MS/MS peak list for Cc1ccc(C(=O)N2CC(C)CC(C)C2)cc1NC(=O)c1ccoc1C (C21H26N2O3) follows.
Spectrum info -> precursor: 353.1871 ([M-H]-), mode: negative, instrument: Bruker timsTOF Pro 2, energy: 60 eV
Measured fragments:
strong (>30%): 131.038 245.166
medium (5-30%): 81.034 106.067 129.058 134.061 167.074 195.070 217.172 227.119 255.150 271.146 279.153 307.181
weak (<5%): 160.041 169.089 269.167 281.166 293.165
